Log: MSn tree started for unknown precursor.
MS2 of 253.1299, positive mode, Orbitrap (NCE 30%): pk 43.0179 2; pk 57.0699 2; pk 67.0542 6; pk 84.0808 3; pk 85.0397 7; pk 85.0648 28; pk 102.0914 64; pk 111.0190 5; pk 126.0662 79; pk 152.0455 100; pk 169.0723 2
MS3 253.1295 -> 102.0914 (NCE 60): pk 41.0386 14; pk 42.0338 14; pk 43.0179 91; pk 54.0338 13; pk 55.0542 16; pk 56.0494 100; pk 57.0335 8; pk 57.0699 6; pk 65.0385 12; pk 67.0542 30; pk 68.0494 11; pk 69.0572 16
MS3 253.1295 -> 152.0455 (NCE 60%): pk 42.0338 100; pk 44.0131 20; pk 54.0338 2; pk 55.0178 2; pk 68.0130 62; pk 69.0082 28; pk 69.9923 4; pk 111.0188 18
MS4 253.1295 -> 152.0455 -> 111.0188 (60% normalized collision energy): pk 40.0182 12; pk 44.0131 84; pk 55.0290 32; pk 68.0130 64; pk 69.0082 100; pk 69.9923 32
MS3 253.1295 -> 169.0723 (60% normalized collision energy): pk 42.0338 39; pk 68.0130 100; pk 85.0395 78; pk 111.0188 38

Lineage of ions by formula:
C11H17N4O3+ -(C6H5N3O2)-> C5H12NO+
C11H17N4O3+ -(C5H11NO)-> C6H6N3O2+ -(C2H3N)-> C4H3N2O2+
C11H17N4O3+ -(C5H8O)-> C6H9N4O2+
Determine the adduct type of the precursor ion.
[M+H]+
Give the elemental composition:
C11H16N4O3
What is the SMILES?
COc1cc(NC(=O)NCC2CCCO2)ncn1
Name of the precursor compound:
1-(6-methoxypyrimidin-4-yl)-3-[(oxolan-2-yl)methyl]urea
